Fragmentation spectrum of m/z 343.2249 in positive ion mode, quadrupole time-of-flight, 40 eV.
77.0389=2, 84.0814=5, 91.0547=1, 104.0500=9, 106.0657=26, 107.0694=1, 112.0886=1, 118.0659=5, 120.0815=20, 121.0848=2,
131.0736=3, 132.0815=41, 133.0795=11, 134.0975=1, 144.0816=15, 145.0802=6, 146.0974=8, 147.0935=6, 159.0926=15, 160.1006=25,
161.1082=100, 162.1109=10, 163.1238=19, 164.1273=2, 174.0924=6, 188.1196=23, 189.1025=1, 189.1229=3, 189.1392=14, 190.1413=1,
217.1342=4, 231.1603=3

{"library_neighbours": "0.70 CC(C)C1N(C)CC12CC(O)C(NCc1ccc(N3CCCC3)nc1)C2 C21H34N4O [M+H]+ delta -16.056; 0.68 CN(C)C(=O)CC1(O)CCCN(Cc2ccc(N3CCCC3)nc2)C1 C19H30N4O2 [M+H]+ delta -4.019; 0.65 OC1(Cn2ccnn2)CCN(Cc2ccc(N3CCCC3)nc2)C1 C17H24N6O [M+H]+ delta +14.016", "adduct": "[M+H]+", "neutral_mass": "342.2168", "formula": "C18H26N6O", "fragments": "163.1238 C10H15N2+, 161.1082 C10H13N2+, 160.1006 C10H12N2+, 159.0926 C10H11N2+, 144.0816 C10H10N+, 132.0815 C9H10N+, 120.0815 C8H10N+, 106.0657 C7H8N+", "rdbe": "9", "smiles": "n1(C(C)C(=O)N2CCN(c3ccccc3)CC2)nnnc1C(C)(C)C", "name": "2-(5-tert-butyl-1H-1,2,3,4-tetrazol-1-yl)-1-(4-phenylpiperazin-1-yl)propan-1-one"}
